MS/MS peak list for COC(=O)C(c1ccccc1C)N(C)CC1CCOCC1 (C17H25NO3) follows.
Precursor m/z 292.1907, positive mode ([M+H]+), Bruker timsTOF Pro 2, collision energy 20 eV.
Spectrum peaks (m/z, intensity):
292.1913 / 66.9, 163.0764 / 100.0, 135.0812 / 14.2, 131.0502 / 14.5, 128.1079 / 5.5, 99.0812 / 12.9
